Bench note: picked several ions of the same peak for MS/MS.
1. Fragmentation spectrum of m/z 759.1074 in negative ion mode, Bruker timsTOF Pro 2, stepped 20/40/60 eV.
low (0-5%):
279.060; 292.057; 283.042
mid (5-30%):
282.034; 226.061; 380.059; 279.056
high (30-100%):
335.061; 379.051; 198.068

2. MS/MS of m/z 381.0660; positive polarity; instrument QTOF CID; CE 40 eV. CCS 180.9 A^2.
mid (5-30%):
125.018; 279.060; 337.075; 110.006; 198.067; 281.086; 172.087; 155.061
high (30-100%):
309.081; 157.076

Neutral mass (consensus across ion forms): 380.0573 from 759.1074 as [2M-H]-; 380.0587 from 381.0660 as [M+H]+
formula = C18H12N4O4S
fragments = from the [2M-H]- precursor, 379.051 C18H11N4O4S-; 335.061 C17H11N4O2S-; 282.034 C14H8N3O2S-; 279.056 C11H11N4O3S-
smiles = O=C1CCC2(C(=O)O)N1c1ccccc1-c1nc(=O)c(-c3cccs3)nn12
